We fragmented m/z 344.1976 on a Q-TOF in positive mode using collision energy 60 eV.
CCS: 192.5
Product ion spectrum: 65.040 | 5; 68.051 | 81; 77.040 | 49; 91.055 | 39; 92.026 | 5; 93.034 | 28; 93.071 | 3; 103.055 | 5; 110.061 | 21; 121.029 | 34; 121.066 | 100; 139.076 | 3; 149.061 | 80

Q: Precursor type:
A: [M+H]+
Q: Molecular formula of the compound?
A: C19H25N3O3
Q: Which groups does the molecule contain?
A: amide; tertiary amine; benzene ring; piperazine
Q: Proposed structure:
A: CCOc1cccc(C(=O)N2CCN(Cc3c(C)noc3C)CC2)c1
